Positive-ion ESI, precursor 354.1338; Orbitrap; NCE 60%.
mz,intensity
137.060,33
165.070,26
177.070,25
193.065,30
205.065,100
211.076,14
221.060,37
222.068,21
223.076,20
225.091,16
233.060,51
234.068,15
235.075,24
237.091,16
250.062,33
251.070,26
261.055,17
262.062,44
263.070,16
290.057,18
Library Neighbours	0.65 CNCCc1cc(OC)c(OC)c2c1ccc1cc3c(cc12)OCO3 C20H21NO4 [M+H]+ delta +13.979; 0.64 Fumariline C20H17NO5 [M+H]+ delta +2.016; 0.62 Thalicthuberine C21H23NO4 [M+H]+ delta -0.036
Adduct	[M+H]+
Formula	C20H19NO5
Np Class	Alkaloids > Tyrosine alkaloids > Aporphine alkaloids
Smiles	COc1cc2c(cc1O)C1(Cc3ccc4c(c3C1=O)OCO4)N(C)CC2
Name	Parfumine
Reported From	Fumaria parviflora, Fumaria vaillantii, Fumaria densiflora, Fumaria capreolata and others
